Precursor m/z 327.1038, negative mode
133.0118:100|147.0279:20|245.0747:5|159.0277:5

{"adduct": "[M-H]-", "formula": "C15H16N6OS", "smiles": "O=C(c1cc2ccccc2s1)N1CCN(Cc2nnn[nH]2)CC1", "instrument": "Bruker timsTOF Pro 2", "collision_energy": "40 eV", "ccs": "186.0"}
